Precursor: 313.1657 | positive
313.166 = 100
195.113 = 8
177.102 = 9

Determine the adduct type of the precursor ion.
[M+H]+
Which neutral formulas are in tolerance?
C13H25FO7 (0.0 ppm), C17H20N4O2 (-0.6 ppm), C14H29FO2S2 (-2.8 ppm); 17 CHNOPSFCl formulas within 5 ppm
Best-fit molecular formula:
C17H20N4O2
What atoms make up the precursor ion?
C17H21N4O2+
How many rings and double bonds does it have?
10
Output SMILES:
Cc1cccc(C(=O)NCc2cccc(N3CCOCC3)n2)n1
Which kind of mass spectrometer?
Orbitrap ID-X
Collision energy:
NCE 20
